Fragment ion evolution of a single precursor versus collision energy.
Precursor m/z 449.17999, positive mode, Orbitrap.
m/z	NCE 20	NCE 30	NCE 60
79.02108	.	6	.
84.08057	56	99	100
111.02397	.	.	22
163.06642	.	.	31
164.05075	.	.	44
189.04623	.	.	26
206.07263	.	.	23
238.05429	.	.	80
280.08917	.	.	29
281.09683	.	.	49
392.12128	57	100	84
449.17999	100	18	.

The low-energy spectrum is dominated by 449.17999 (C25H23F2N4O2+), the high-energy spectrum by 84.08057 (C5H10N+).
Question: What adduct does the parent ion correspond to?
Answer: [M+H]+
Question: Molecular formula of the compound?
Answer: C25H22F2N4O2
Question: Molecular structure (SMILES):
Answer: N1(c2nc3c(F)cccc3c(=O)n2-c2ccc(Oc3ccc(F)cc3)cc2)CCN(C)CC1
